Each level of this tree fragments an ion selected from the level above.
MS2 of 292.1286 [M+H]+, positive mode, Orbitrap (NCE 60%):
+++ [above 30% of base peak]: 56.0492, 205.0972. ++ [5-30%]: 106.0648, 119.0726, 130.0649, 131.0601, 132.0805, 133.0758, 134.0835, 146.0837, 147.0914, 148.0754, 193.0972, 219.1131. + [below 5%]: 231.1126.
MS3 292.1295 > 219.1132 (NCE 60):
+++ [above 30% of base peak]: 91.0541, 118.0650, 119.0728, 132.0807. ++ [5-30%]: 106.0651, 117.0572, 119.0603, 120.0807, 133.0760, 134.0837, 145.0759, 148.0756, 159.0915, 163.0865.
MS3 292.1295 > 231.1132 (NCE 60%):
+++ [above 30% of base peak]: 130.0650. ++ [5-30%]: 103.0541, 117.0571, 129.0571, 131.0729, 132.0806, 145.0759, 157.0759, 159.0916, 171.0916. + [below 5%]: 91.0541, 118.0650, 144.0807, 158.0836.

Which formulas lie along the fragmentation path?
C14H18N3O4+ -(C2H3NO2)-> C12H15N2O2+
C14H18N3O4+ -(CH3NO2)-> C13H15N2O2+
1. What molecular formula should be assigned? C14H17N3O4
2. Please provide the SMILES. NCC1CN(c2ccc(N3CCOCC3=O)cc2)C(=O)O1
